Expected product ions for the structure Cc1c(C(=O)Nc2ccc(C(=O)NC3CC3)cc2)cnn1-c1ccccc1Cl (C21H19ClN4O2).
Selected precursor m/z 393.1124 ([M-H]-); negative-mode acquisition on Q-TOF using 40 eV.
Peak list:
[92.051, 36%] "C6H6N-";
[118.031, 17%] "C7H4NO-";
[126.012, 99%];
[147.058, 4%];
[150.014, 3%];
[155.062, 49%] "C10H7N2-";
[175.088, 59%] "C10H11N2O-";
[191.039, 100%] "C10H8ClN2-";
[201.067, 9%] "C11H9N2O2-"
Collision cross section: 208.8
